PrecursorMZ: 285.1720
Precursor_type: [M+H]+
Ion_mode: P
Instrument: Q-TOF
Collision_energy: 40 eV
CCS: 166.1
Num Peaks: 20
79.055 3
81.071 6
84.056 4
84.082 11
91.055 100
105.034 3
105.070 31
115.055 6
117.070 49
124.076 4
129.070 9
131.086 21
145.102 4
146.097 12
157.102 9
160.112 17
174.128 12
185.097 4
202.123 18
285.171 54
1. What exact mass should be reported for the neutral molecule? 284.1637
2. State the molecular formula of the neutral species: C16H20N4O
3. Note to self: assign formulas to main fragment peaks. 117.070 C9H9+, 105.070 C8H9+, 91.055 C7H7+
4. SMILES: N1(C(=O)c2cnnn2C)CCCC(C)(c2ccccc2)C1
